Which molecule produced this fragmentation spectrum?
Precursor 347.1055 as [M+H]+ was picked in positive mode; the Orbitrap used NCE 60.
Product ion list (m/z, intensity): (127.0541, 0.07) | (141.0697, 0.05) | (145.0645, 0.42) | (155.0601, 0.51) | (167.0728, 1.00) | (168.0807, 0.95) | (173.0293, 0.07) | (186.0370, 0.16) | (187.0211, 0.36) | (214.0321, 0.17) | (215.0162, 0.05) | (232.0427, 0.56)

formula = C17H18N2O4S
smiles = C(=O)(C(C)N1c2cccc3cccc(c23)S1(=O)=O)N1CCOCC1
